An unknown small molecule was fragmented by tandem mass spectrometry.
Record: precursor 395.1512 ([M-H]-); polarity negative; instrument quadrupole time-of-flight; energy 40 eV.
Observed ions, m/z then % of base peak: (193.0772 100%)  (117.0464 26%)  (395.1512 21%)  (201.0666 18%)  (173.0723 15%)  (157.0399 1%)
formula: C24H20N4O2
rdbe: 17
groups: amide, lactam, benzene ring, imidazole
smiles: O=C(Nc1cccc(N2CCCC2=O)c1)c1ccc(-n2cnc3ccccc32)cc1
